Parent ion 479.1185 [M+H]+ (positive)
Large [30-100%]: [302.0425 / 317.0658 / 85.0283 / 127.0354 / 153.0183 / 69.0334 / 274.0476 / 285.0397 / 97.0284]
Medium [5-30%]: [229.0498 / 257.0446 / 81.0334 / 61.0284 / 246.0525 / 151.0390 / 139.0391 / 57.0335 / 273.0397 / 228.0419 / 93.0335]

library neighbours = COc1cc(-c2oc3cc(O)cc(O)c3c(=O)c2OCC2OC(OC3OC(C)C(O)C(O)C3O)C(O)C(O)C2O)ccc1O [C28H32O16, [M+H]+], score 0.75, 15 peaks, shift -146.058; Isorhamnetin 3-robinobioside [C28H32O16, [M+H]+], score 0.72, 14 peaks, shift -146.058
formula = C22H22O12
fragments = 317.0658 C16H13O7+, 302.0425 C15H10O7+, 285.0397 C15H9O6+, 274.0476 C14H10O6+, 153.0183 C7H5O4+, 97.0284 C5H5O2+, 85.0283 C4H5O2+, 69.0334 C4H5O+
neutral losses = C6H10O5 (an anhydrohexose) to 317.0658
diagnostic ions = 153.0183 = flavonoid A-ring RDA ion (1,3A+)
class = Flavonoids / Flavonoid glycosides
np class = Shikimates and Phenylpropanoids > Flavonoids > Flavonols
smiles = O(c1c(-c2ccc(O)c(OC)c2)oc2cc(O)cc(O)c2c1=O)C1OC(CO)C(O)C(O)C1O
name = isorhamnetin-3-O-glucoside
reported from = Ginkgo biloba, Brassica rapa, Anthyllis onobrychoides, Warburgia stuhlmannii and 64 more
instrument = Orbitrap ID-X
collision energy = NCE 60
